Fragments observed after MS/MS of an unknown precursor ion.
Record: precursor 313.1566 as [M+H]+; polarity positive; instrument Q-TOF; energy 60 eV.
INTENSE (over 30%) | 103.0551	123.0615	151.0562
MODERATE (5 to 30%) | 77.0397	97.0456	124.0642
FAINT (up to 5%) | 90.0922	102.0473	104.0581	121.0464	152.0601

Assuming [M+H]+, what neutral mass results? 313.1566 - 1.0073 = 312.1493 Da.
formula_candidates=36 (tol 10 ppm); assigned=C15H21FN2O4; error=+2.5 ppm; rdbe=6
With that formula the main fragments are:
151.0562 C9H8FO+, loss of C6H14N2O3
123.0615 C8H8F+, loss of C7H14N2O4
97.0456 C6H6F+, loss of C9H16N2O4
Verdict: CC(CO)CNC(=O)NCCc1cc(F)cc2c1OCOC2 (formula C15H21FN2O4).
